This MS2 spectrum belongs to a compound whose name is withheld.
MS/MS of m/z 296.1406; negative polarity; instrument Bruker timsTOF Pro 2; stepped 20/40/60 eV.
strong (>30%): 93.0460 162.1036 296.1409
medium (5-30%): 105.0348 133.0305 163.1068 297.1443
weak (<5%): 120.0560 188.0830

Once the [M-H]- adduct is accounted for, M = 296.1406 + 1.0073 = 297.1479 Da.
formula_candidates=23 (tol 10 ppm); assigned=C17H19N3O2; error=+0.5 ppm; rdbe=10
Given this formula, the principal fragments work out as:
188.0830 C10H10N3O-, loss of C7H8O
162.1036 C9H12N3-, loss of C8H6O2
133.0305 C8H5O2-, loss of C9H13N3
105.0348 C7H5O-, loss of C10H13N3O
93.0460 C5H5N2-, loss of C12H13NO2
Likely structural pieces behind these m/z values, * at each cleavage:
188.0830 *C(=O)NC(c1nccc(C)n1)C1CC1
162.1036 *NC(c1nccc(C)n1)C1CC1
133.0305 *C(=O)Cc1ccc(O)cc1
105.0348 *Cc1ccc(O)cc1
The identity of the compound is Cc1ccnc(C(NC(=O)Cc2ccc(O)cc2)C2CC2)n1, formula C17H19N3O2.
